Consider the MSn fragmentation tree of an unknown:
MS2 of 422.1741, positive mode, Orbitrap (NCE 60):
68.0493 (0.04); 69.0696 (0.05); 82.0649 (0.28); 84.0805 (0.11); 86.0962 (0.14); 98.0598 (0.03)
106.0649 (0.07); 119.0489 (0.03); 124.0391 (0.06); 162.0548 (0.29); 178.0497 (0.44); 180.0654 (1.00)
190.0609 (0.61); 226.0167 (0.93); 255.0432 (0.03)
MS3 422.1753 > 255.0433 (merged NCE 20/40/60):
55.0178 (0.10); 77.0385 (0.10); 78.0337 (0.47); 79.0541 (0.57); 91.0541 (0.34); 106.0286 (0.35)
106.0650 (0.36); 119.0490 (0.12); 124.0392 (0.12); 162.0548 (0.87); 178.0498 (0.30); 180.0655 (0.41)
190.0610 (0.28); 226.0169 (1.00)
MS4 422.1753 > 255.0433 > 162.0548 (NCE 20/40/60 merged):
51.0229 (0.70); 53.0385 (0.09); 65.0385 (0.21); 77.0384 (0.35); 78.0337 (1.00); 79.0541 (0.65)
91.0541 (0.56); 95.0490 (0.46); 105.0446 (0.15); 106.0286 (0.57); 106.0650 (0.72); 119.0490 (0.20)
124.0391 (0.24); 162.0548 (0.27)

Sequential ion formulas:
C20H28N3O5S+ -(C10H17NO)-> C10H11N2O4S+ -(CH3NO2S)-> C9H8NO2+
Adduct	[M+H]+
Formula	C20H27N3O5S
Smiles	C1CC(C(=O)NC2CCCC2)CCN1S(=O)(=O)c1ccc2c(c1)NC(=O)C(C)O2
